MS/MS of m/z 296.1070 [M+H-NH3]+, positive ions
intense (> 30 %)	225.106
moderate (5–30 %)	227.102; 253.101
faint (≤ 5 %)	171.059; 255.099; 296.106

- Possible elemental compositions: C13H20N4O3S (+2.1 ppm), C8H21ClN8OS (+4.9 ppm), C10H18F2N4O5 (+5.6 ppm), C13H20F4N2S (-6.6 ppm); 41 CHNOPSFCl formulas within 10 ppm
- Formula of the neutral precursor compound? C13H20N4O3S
- Unsaturation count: 6
- What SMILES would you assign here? CCCc1cc(O)nc(SC(C(=O)NC(N)=O)C(C)C)n1
- Instrument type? Bruker timsTOF Pro 2
- Which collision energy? 20 eV
- CCS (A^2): 165.2
